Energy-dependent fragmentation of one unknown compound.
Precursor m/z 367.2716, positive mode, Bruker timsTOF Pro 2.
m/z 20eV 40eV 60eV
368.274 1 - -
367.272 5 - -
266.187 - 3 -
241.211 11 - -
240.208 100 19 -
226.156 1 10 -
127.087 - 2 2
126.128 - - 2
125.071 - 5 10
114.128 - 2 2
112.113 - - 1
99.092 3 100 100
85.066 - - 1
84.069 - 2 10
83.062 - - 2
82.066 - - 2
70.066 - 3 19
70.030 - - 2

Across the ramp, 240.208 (C13H26N3O+) is the base peak at the low end and 99.092 (C5H11N2+) at the high end.
Which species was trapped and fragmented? [M+H]+. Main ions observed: 240.208 C13H26N3O+, 125.071 C6H9N2O+, 99.092 C5H11N2+, 84.069 C4H8N2+, 70.066 C4H8N+. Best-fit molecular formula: C19H34N4O3. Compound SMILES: CC1CC(C)CN(C(=O)CN2CCN(C(=O)NC3CCCOC3)CC2)C1. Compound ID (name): 4-[2-(3,5-dimethylpiperidin-1-yl)-2-oxoethyl]-N-[(3R)-oxan-3-yl]piperazine-1-carboxamide.
